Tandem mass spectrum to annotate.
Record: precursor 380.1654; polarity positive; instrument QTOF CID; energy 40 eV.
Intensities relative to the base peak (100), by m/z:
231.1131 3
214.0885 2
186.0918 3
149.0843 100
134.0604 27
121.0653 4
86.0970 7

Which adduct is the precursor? [M+H]+. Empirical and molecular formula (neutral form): C18H25N3O4S. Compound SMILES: COc1ccc(C(CNS(=O)(=O)Cc2ccon2)N2CCCCC2)cc1.
